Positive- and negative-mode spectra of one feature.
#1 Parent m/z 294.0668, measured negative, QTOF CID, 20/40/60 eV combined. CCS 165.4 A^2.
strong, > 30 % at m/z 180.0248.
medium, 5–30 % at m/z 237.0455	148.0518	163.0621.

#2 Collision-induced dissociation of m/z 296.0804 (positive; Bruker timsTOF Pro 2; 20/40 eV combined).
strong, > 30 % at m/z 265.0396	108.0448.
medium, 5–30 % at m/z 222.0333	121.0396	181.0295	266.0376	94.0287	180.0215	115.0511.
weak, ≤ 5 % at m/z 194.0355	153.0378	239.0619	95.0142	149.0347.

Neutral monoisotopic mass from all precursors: 295.0741 from 294.0668 as [M-H]-; 295.0731 from 296.0804 as [M+H]+.
Formula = C11H13N5O3S
Fragments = from the [M-H]- precursor, 237.0455 C9H9N4O2S-; 180.0248 C7H6N3OS-; 148.0518 C7H6N3O-
Smiles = CNC(=O)NC(=O)CSc1nnc(-c2ccco2)n1C
